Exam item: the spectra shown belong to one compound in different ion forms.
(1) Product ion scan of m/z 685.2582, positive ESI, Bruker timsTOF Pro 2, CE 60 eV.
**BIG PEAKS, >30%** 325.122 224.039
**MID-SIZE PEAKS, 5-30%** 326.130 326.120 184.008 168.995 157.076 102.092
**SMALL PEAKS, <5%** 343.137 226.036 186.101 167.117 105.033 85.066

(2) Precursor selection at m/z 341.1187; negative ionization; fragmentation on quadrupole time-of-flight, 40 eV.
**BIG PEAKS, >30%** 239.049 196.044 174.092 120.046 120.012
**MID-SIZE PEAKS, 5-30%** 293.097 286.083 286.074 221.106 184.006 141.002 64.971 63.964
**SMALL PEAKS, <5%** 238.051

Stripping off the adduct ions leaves 342.1255 from 685.2582 as [2M+H]+; 342.1260 from 341.1187 as [M-H]-.
{"formula": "C15H22N2O5S", "fragments": "from the [2M+H]+ precursor, 325.122 C15H21N2O4S+; 224.039 C10H10NO3S+; 168.995 C7H5O3S+; 102.092 C5H12NO+; 85.066 C5H9O+", "smiles": "C=CCNS(=O)(=O)c1cccc(C(=O)NCC(C)(CO)CO)c1", "name": "N-[3-hydroxy-2-(hydroxymethyl)-2-methylpropyl]-3-[(prop-2-en-1-yl)sulfamoyl]benzamide"}
